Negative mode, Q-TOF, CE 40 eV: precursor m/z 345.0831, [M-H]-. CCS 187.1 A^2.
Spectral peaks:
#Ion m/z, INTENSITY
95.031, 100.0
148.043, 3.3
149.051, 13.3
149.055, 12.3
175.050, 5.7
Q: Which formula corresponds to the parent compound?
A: C16H15FN4O2S
Q: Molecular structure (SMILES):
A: Cc1nc(CCNC(=O)c2nn(-c3ccc(F)cc3)cc2O)cs1
Q: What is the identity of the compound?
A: 1-(4-fluorophenyl)-4-hydroxy-N-[2-(2-methyl-1,3-thiazol-4-yl)ethyl]-1H-pyrazole-3-carboxamide
